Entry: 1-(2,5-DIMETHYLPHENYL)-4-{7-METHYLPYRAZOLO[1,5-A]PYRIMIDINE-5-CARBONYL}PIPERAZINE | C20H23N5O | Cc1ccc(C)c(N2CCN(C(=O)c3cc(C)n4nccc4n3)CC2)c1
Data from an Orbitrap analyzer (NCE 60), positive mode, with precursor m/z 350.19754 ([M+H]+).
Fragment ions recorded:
m/z 105.04451/32; 106.03976/57; 132.05547/55 = C7H6N3+; 132.08047/21 = C9H10N+; 133.08846/113 = C9H11N+; 148.11189/92 = C10H14N+; 150.06600/1000; 159.06640/113 = C8H7N4+; 172.08689/25; 199.09770/138 = C11H11N4+; 203.09260/114 = C10H11N4O+; 229.10842/129 = C12H13N4O+; 263.12881/21; 289.14487/35; 307.15540/74 = C18H19N4O+.
